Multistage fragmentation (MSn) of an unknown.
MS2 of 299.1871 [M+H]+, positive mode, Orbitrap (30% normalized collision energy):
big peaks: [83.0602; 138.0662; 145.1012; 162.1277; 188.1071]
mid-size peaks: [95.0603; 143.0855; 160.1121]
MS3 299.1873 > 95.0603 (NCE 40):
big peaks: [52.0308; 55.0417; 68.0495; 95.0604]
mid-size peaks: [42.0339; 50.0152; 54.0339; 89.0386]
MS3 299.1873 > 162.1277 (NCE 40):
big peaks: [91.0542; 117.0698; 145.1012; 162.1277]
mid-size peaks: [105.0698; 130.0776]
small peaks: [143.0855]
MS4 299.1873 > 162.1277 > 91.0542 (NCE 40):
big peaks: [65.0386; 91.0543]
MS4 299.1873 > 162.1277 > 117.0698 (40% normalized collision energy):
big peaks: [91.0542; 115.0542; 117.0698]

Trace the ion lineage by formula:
C17H23N4O+ -(C12H16N2O)-> C5H7N2+
C17H23N4O+ -(C6H7N3O)-> C11H16N+ -(C4H9N)-> C7H7+
C17H23N4O+ -(C6H7N3O)-> C11H16N+ -(C2H7N)-> C9H9+
Molecular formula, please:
C17H22N4O
Assigned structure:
Cn1nccc1CNC(=O)N1CCC(Cc2ccccc2)C1
